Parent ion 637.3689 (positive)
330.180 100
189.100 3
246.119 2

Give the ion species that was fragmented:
[2M+Na]+
Molecular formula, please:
C16H25N3O3
Precursor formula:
C32H50N6NaO6+
Interpreted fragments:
330.180 C16H25N3NaO3+
Resolved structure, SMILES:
O=C(Cc1noc(CC2(O)CCCC2)n1)NC1CCCCC1
What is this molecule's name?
N-cyclohexyl-2-{5-[(1-hydroxycyclopentyl)methyl]-1,2,4-oxadiazol-3-yl}acetamide
MS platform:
Bruker timsTOF Pro 2
Collision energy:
60 eV
CCS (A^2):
249.2
